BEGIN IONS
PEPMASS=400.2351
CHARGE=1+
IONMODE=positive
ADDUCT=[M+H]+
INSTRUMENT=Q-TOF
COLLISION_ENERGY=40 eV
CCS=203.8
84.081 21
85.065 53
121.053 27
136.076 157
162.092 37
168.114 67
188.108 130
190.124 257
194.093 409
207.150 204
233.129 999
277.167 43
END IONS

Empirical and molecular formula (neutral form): C21H29N5O3
Propose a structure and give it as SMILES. COc1ccccc1N1CCC(CNC(=O)Nc2cnn(CC3CCCO3)c2)C1
